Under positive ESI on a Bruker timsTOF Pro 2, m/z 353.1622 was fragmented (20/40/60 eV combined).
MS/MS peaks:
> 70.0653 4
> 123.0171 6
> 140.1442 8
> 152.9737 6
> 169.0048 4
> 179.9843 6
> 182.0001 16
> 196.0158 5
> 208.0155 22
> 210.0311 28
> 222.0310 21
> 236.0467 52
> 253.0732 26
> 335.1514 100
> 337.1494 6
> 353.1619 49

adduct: [M+H]+
neutral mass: 352.1545
precursor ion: C14H24F3N4OS+
fragments: 335.1514 C14H22F3N4S+; 253.0732 C8H12F3N4S+; 236.0467 C8H9F3N3S+; 210.0311 C6H7F3N3S+; 208.0155 C6H5F3N3S+
neutral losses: H2O (water) to 335.1514
formula: C14H23F3N4OS
rdbe: 4
groups: alcohol; tertiary amine; aniline nitrogen; trifluoromethyl
smiles: CCC(O)(CC)CN1CCCN(c2nnc(C(F)(F)F)s2)CC1
name: 3-({4-[5-(trifluoromethyl)-1,3,4-thiadiazol-2-yl]-1,4-diazepan-1-yl}methyl)pentan-3-ol
